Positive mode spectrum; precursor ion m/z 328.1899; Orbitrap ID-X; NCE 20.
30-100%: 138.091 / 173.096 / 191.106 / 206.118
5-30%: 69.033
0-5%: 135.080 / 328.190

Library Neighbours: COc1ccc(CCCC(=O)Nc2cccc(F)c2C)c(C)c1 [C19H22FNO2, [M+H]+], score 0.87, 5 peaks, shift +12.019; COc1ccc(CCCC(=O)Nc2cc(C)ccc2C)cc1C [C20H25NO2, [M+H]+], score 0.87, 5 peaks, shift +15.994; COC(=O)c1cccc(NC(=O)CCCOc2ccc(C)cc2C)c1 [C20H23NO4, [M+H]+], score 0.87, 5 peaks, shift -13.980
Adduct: [M+H]+
Formula: C20H25NO3
Smiles: CCc1ccc(OCCCC(=O)Nc2cc(C)ccc2OC)cc1
Name: 4-(4-ethylphenoxy)-N-(2-methoxy-5-methylphenyl)butanamide
